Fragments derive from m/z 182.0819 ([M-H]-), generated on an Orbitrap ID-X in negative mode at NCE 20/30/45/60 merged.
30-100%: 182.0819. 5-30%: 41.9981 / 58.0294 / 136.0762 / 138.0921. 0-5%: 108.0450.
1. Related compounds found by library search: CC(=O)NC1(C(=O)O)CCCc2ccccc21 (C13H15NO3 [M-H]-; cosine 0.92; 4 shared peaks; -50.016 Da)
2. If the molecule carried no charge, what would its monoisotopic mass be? 183.0895
3. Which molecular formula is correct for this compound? C9H13NO3
4. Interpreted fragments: 138.0921 C8H12NO-, 136.0762 C8H10NO-, 58.0294 C2H4NO-
5. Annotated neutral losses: CO2 (carbon dioxide) to 138.0921, CH2O2 (formic acid (or H2O + CO)) to 136.0762
6. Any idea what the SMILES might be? C1(=O)CC2CCC(C(=O)O)CC2N1
